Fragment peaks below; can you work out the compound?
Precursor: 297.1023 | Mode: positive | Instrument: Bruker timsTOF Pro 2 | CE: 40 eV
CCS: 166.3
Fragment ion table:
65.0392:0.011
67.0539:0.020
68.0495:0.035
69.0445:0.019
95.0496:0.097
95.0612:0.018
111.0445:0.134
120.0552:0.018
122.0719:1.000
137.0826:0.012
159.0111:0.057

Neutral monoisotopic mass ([M+H]+): 297.1023 - 1.0073 = 296.0950 Da
Tolerance 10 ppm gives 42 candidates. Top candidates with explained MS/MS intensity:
C12H14ClFN6 -0.8 ppm, 100%
C10H10F2N8O +1.6 ppm, 100%
C7H11F3N8O2 -2.3 ppm, 100%
C12H16N4O3S +2.4 ppm, 100%
Candidates C12H16N4O3S and C12H14ClFN6 share identical fragment coverage; final call C12H16N4O3S (+2.4 ppm, RDBE 7).
Fragments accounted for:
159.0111 C6H7O3S+, loss of C6H10N4
122.0719 C6H8N3+, loss of C6H9NO3S
95.0496 C6H7O+, loss of C6H10N4O2S
68.0495 C4H6N+, loss of C8H11N3O3S
Bond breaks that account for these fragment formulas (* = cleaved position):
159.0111 *S(=O)(=O)c1cc(C)oc1C
122.0719 *C1CCCn2ncnc21
95.0496 *c1cc(C)oc1C
Answer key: 2,5-dimethyl-N-{5H,6H,7H,8H-[1,2,4]triazolo[1,5-a]pyridin-8-yl}furan-3-sulfonamide (C12H16N4O3S); SMILES Cc1cc(S(=O)(=O)NC2CCCn3ncnc32)c(C)o1
